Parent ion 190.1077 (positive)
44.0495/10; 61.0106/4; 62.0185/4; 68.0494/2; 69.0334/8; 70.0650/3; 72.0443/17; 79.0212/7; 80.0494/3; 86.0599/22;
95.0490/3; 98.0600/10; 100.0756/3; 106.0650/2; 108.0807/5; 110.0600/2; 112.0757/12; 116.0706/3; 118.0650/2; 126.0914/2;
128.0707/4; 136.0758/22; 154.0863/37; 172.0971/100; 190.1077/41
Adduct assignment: [M+H]+. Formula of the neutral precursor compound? C8H15NO4. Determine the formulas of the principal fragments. 172.0971 C8H14NO3+; 154.0863 C8H12NO2+; 136.0758 C8H10NO+. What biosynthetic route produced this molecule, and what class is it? Alkaloids; Lysine alkaloids; Indolizidine alkaloids. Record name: castanospermine. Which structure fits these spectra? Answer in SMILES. OC1CN2CCC(O)C2C(O)C1O. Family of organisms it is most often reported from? Fabaceae. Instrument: Orbitrap ID-X. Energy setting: NCE 30.
